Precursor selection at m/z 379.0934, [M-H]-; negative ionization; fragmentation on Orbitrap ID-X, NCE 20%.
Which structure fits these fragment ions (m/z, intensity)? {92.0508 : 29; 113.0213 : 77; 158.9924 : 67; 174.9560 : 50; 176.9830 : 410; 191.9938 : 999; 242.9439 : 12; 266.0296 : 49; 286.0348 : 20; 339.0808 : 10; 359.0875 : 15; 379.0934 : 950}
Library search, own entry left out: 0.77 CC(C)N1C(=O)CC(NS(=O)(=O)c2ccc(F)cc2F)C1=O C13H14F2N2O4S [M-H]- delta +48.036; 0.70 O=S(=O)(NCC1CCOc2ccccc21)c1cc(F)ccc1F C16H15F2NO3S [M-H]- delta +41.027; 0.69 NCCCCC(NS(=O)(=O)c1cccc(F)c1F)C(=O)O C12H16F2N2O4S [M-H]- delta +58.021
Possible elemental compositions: C18H18F2N2O3S (+0.1 ppm), C11H26FN2O5PS2 (+0.5 ppm), C10H22F2N4O5S2 (+1.9 ppm), C11H21ClF3N4O3P (+3.9 ppm), C20H19ClF2O3 (+4.2 ppm); 82 CHNOPSFCl formulas within 5 ppm
Which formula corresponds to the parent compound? C18H18F2N2O3S
Product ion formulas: 266.0296 C12H9FNO3S-, 191.9938 C6H4F2NO2S-, 176.9830 C6H3F2O2S-, 158.9924 C6H4FO2S-, 113.0213 C6H3F2-
Predicted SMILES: O=C(Nc1ccccc1)C1CCN(S(=O)(=O)c2cccc(F)c2F)CC1
